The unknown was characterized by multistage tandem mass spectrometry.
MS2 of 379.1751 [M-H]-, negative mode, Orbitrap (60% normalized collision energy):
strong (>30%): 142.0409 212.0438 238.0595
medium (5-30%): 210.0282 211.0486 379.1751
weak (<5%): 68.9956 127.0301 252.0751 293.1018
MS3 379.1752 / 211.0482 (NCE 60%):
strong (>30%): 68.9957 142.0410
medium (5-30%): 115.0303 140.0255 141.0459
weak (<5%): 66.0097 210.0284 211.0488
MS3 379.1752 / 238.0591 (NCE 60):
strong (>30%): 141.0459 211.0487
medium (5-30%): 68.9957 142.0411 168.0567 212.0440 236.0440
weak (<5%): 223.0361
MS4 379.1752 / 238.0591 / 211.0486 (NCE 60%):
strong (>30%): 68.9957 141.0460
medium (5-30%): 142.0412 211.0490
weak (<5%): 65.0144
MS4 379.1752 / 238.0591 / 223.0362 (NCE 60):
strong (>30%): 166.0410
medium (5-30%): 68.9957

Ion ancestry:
C19H22F3N4O-, minus C9H16N2O gives C10H6F3N2-
C19H22F3N4O-, minus C8H15NO gives C11H7F3N3-, minus CHN gives C10H6F3N2-
C19H22F3N4O-, minus C8H15NO gives C11H7F3N3-, minus CH3 gives C10H4F3N3-
Candidate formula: C19H23F3N4O. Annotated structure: FC(F)(F)c1nc(NC2CCN(CC3CCCO3)CC2)c2ccccc2n1.
